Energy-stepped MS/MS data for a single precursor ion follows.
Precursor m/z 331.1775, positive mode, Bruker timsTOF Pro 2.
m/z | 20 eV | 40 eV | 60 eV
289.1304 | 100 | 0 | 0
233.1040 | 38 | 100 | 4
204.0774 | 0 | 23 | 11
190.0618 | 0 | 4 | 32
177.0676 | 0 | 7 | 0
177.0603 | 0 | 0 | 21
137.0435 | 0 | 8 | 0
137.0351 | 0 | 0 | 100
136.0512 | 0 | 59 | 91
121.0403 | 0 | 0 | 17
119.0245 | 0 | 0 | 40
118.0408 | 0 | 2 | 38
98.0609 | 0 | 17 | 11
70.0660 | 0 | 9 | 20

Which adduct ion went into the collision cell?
[M+H]+
Give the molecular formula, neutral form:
C17H22N4O3
Molecular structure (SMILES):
CCC(=O)N1CCC(c2nc(-c3ccnc(OC(C)C)c3)no2)C1
